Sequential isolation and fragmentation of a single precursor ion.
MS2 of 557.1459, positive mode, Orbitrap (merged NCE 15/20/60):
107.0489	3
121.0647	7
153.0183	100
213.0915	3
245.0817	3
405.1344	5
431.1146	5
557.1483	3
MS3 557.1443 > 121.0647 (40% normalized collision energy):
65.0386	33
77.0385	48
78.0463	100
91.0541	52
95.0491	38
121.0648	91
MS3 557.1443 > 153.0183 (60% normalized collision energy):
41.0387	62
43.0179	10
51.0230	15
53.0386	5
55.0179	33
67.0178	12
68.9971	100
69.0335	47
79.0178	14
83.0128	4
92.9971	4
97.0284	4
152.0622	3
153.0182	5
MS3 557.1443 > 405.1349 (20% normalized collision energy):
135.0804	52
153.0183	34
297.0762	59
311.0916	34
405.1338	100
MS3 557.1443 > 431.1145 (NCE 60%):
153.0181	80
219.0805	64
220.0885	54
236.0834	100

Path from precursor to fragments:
C31H25O10+ -(C23H16O9)-> C8H9O+
C31H25O10+ -(C24H20O6)-> C7H5O4+
C31H25O10+ -(C7H4O4)-> C24H21O6+
C31H25O10+ -(C6H6O3)-> C25H19O7+
- How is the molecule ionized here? [M+H]+
- Which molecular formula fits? C31H24O10
- Into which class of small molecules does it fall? Phenylpropanoids and polyketides > Flavonoids > Biflavonoids and polyflavonoids
- Structural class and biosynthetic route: Shikimates and Phenylpropanoids / Flavonoids / Flavanones
- In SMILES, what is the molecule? COc1ccc(C2Oc3cc(O)cc(O)c3C(=O)C2C2C(=O)c3c(O)cc(O)cc3OC2c2ccc(O)cc2)cc1
- Name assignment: Sikokianin C
- Which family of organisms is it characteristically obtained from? Thymelaeaceae
